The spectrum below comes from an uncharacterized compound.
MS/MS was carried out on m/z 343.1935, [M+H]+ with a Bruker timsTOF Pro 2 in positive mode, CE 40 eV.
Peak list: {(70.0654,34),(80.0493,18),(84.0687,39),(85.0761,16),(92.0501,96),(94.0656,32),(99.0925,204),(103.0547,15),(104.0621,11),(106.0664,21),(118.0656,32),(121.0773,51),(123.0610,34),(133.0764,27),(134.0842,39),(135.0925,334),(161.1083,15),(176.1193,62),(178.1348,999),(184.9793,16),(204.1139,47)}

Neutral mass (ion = [M+H]+): 343.1935 - 1.0073 = 342.1862 Da.
Mass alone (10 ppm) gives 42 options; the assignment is C19H23FN4O, error +1.9 ppm, RDBE 10.
Annotated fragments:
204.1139 C11H14N3O+, loss of C8H10FN
134.0842 C8H10N2+, loss of C11H14FN2O
123.0610 C8H8F+, loss of C11H16N4O
99.0925 C5H11N2+, loss of C14H13FN2O
84.0687 C4H8N2+, loss of C15H16FN2O
Identified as N-[2-(2-fluorophenyl)ethyl]-4-[(pyridin-2-yl)methyl]piperazine-1-carboxamide (C19H23FN4O); SMILES: O=C(NCCc1ccccc1F)N1CCN(Cc2ccccn2)CC1
